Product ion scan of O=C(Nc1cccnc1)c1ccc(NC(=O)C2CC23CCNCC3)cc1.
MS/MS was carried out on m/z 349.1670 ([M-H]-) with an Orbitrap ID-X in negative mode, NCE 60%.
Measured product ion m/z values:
s above 30% of base peak at m/z 92.0502 [C6H6N-], 93.0455 [C5H5N2-], 212.0830 [C12H10N3O-].
m 5-30% at m/z 41.9981 [CNO-], 119.0248 [C6H3N2O-].
w below 5% at m/z 210.0676 [C12H8N3O-].
